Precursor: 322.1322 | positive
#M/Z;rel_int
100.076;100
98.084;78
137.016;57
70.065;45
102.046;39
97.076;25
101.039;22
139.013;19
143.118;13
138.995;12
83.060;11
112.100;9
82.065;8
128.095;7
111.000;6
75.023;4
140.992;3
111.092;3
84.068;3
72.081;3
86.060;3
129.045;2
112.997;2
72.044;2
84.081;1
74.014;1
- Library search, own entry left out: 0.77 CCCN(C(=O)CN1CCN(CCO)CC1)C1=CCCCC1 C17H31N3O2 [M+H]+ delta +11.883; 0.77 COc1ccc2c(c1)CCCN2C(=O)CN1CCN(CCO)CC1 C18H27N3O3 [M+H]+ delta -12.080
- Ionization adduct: [M+H]+
- Possible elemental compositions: C11H17F2N5O4 (+0.2 ppm), C11H23ClF3N3S (-1.3 ppm), C16H20ClN3O2 (+1.6 ppm), C9H22F3N5S2 (-6.1 ppm), C13H24ClN3O2S (-8.9 ppm); 45 CHNOPSFCl formulas within 10 ppm
- Which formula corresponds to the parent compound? C16H20ClN3O2
- Deduce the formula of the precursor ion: C16H21ClN3O2+
- What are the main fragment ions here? 100.076 C5H10NO+; 98.084 C5H10N2+; 70.065 C4H8N+
- Elucidated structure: OCCN1CCN(Cc2ncc(-c3cccc(Cl)c3)o2)CC1
- MS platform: Bruker timsTOF Pro 2
- Collision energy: 60 eV
- Collision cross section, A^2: 181.1
